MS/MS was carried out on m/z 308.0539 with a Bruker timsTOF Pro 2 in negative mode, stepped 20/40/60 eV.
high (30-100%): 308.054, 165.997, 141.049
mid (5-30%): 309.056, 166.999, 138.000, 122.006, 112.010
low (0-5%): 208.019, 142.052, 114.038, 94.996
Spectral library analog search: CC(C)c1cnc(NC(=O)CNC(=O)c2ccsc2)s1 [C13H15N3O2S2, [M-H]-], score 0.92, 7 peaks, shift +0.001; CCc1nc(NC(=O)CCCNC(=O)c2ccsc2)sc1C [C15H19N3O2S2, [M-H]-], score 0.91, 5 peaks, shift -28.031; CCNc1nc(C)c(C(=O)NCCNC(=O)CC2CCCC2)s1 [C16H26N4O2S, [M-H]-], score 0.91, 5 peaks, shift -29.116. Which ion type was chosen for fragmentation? [M-H]-. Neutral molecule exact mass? 309.0606. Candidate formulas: C6H12F4N5O3P (-0.7 ppm), C13H15N3O2S2 (+2.0 ppm), C7H13Cl2N9O (-2.7 ppm), C9H16Cl2F3N3O (-3.5 ppm), C10H17Cl2N5S (+9.7 ppm); 66 CHNOPSFCl formulas within 10 ppm. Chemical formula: C13H15N3O2S2. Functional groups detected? amide, thiophene, thiazole. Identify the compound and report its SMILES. CCc1nc(NC(=O)CNC(=O)c2ccsc2)sc1C.
